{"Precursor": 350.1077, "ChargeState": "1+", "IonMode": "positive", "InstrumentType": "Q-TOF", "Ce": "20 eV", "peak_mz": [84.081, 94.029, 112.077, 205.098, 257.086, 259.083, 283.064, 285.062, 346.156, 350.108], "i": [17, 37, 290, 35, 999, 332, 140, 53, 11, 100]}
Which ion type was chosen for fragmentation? [M+H]+
How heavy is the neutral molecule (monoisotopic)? 349.0993
Formulas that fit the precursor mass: C12H20ClF4N3S (+0.5 ppm), C17H17ClFN3O2 (+3.1 ppm), C12H17ClF5N3O (+6.9 ppm); 85 CHNOPSFCl formulas within 10 ppm
Neutral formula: C17H17ClFN3O2
Exercise: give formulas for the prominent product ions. 283.064 C13H13ClFN2O2+, 257.086 C12H15ClFN2O+, 112.077 C6H10NO+
Which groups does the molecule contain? amide; benzene ring; piperidine; aryl fluoride; aryl chloride
Can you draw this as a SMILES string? O=C(Nc1ccc(F)c(Cl)c1)C1CCN(C(=O)c2ccc[nH]2)CC1
